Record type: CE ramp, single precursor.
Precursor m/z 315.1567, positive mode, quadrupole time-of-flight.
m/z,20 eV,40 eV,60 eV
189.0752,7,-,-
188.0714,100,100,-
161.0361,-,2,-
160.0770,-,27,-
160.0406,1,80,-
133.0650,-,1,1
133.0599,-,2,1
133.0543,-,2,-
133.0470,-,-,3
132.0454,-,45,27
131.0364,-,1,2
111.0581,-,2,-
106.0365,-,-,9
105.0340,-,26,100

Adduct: [M+H]+
Formula: C15H18N6O2
Smiles: C(=O)(NC(C)c1nnnn1C)c1cc2ccc(OCC)cc2[nH]1
